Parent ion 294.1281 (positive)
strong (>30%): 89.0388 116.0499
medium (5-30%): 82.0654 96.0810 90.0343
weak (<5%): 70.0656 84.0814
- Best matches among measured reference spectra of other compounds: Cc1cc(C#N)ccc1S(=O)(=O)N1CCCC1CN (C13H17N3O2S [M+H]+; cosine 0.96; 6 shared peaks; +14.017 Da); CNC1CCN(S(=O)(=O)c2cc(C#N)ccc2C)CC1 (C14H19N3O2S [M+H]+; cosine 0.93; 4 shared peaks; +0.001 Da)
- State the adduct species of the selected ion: [M+H]+
- Suggest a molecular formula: C14H19N3O2S
- Which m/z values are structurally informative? 70.0656 = pyrrolinium (proline/pyrrolidine immonium)
- Candidate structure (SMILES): CNCC1CCCN1S(=O)(=O)c1ccc(C#N)cc1C
- Which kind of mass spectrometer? Bruker timsTOF Pro 2
- Collision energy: 60 eV
